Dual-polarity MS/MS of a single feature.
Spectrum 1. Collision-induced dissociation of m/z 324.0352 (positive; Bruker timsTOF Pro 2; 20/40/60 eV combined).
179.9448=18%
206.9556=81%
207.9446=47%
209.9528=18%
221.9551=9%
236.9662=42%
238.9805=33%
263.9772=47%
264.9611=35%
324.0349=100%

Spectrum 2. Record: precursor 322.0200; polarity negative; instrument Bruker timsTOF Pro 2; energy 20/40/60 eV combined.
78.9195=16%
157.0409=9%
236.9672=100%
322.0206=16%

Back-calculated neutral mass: 323.0279 from 324.0352 as [M+H]+; 323.0273 from 322.0200 as [M-H]-.
Q: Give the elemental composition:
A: C13H14BrN3O2
Q: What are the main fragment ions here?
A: from the [M+H]+ precursor, 264.9611 C10H6BrN2O2+, 263.9772 C10H7BrN3O+, 238.9805 C9H8BrN2O+, 236.9662 C9H6BrN2O+, 206.9556 C8H4BrN2+
Q: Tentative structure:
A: CC(C)NC(=O)Cc1nc2cc(Br)ccc2c(=O)[nH]1
Q: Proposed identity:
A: 2-(7-bromo-4-oxo-3,4-dihydroquinazolin-2-yl)-N-(propan-2-yl)acetamide
